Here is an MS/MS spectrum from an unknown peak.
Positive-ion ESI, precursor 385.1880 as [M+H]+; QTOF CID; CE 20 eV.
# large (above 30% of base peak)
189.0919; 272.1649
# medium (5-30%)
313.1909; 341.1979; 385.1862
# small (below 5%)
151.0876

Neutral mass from [M+H]+: 385.1880 - 1.0073 = 384.1807 Da.
Accurate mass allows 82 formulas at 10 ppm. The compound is C20H24N4O4 (+2.5 ppm, 11 rings plus double bonds).
Fragment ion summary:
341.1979 C19H25N4O2+, loss of carbon dioxide (CO2)
272.1649 C17H22NO2+, loss of C3H3N3O2
189.0919 C12H13O2+, loss of C8H12N4O2
Compound: C1C(n2cc(C(=O)O)nn2)CCCN1C(=O)c1ccc(C2CCOCC2)cc1; Formula: C20H24N4O4
Can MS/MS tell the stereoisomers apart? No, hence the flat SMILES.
